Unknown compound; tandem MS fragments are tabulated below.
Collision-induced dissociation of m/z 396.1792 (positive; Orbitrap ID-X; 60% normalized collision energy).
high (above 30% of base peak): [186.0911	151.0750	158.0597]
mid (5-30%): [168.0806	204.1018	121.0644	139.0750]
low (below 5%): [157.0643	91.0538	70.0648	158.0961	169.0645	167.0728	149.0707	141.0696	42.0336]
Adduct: [M+H]+
Formula: C23H25NO5
Smiles: COc1ccc(CCC(=O)N2CCCC3(C2)OC(=O)c2ccccc23)c(OC)c1
